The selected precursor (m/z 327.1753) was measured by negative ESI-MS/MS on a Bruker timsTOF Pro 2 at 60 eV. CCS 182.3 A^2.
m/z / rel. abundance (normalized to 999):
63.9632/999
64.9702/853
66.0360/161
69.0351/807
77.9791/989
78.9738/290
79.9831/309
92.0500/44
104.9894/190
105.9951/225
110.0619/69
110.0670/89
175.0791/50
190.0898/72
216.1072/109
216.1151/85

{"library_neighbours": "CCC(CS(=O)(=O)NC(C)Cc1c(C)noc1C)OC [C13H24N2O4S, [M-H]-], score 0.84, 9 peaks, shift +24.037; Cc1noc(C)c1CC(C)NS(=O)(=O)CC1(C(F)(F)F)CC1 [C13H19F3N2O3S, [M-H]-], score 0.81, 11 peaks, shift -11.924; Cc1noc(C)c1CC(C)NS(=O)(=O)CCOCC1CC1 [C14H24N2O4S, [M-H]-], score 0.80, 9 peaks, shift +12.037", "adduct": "[M-H]-", "candidate_formulas": "C16H26ClFN4 (-1.3 ppm), C16H28N2O3S (+1.6 ppm), C14H30FO5P (+3.3 ppm), C10H29N6O2PS (+4.7 ppm); 34 CHNOPSFCl formulas within 10 ppm", "formula": "C16H28N2O3S", "fragments": "79.9831 H2NO2S-, 78.9738 HNO2S-, 77.9791 CH2O2S-, 64.9702 HO2S-, 63.9632 O2S-", "smiles": "Cc1noc(C)c1CC(C)NS(=O)(=O)CCC1CCCCC1", "name": "2-cyclohexyl-N-[1-(3,5-dimethyl-1,2-oxazol-4-yl)propan-2-yl]ethane-1-sulfonamide"}
